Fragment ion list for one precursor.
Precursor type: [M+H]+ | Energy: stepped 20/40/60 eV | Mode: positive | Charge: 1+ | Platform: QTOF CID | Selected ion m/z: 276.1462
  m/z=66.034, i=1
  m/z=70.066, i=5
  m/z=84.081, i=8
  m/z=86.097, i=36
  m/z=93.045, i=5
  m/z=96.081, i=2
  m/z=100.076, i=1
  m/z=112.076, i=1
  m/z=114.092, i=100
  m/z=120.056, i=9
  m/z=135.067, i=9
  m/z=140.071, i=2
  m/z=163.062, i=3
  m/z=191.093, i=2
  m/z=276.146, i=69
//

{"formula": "C13H17N5O2", "smiles": "Cc1cncnc1-c1noc(C2CN(C)CC(C)O2)n1"}
